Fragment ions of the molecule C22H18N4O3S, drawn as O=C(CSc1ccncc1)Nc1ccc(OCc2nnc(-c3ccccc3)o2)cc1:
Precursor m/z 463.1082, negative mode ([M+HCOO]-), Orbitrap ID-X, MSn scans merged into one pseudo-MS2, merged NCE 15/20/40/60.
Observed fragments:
MZ	41.9984	78.0349	106.0299	110.0070	134.0246	137.0065	138.0145	176.0174	258.0462	417.1019
relative abundance	3	17	12	88	94	13	4	3	100	22
